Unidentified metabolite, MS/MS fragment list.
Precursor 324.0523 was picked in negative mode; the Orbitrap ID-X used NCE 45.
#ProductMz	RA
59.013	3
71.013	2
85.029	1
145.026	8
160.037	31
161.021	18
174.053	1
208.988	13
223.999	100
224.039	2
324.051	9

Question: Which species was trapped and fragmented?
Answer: [M-H]-
Question: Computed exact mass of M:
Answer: 325.0596
Question: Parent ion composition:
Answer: C12H13F3NO4S-
Question: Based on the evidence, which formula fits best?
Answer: C12H14F3NO4S
Question: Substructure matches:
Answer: alcohol; sulfonamide; benzene ring; trifluoromethyl
Question: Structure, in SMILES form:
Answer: O=S(=O)(NCC1(O)CCOC1)c1ccc(C(F)(F)F)cc1
